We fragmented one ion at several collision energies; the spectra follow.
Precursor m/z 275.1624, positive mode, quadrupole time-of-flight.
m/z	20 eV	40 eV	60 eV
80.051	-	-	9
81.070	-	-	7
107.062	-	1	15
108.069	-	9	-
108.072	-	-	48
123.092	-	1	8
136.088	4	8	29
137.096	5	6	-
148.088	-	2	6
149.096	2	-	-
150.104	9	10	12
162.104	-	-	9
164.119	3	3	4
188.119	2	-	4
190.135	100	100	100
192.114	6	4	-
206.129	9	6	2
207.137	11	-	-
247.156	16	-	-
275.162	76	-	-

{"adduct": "[M+H]+", "fragments": "190.135 C11H16N3+; 150.104 C8H12N3+; 136.088 C7H10N3+; 107.062 C6H7N2+", "formula": "C13H18N6O", "smiles": "Cc1cc(N2CCC(O)(Cn3ccnn3)C2)nc(C)n1"}
